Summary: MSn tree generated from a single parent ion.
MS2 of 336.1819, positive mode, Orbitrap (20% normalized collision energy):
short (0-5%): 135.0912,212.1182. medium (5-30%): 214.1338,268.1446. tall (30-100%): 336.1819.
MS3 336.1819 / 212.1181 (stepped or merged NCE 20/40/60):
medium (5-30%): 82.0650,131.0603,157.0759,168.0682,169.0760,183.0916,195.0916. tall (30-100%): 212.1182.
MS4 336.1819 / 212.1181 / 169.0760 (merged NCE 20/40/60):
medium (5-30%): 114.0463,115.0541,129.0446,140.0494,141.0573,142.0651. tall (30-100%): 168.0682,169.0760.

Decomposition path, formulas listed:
C19H22N5O+, minus C6H8N2O gives C13H14N3+, minus C2H5N gives C11H9N2+
1. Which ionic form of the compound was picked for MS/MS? [M+H]+
2. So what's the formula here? C19H21N5O
3. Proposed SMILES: CC(C(=O)N1CCC(c2ccc3cccnc3n2)CC1)n1cccn1
